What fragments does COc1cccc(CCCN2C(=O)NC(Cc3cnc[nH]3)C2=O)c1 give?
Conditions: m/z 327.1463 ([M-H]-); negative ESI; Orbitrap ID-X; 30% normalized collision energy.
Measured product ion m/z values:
41.9981:12 67.0296:6 81.0453:6 246.1002:57 247.1081:100 259.1081:16 284.1398:21 327.1456:40
